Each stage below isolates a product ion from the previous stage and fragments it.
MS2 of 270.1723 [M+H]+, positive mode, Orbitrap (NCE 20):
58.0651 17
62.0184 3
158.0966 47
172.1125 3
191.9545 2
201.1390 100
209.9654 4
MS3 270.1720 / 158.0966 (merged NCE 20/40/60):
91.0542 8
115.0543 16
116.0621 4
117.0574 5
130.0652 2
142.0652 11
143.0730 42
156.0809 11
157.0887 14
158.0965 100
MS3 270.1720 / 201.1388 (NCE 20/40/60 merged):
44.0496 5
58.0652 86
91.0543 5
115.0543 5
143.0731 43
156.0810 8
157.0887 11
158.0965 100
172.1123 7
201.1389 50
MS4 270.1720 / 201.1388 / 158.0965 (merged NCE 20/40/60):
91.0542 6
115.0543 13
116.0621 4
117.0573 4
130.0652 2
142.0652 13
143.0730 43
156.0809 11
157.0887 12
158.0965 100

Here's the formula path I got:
C15H20N5+, minus C4H8N4 gives C11H12N+
C15H20N5+, minus C2H3N3 gives C13H17N2+, minus C2H5N gives C11H12N+
{"formula": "C15H19N5", "smiles": "CN(C)CCc1c[nH]c2ccc(Cn3cncn3)cc12", "name": "rizatriptan"}
